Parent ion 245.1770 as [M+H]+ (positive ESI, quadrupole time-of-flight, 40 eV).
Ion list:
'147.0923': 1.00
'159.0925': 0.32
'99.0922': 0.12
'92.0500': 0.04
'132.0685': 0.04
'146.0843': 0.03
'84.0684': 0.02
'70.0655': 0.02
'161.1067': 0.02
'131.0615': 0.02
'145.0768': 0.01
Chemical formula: C14H20N4
In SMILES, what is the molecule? Cc1ccn2c(CN3CCNCC3)c(C)nc2c1
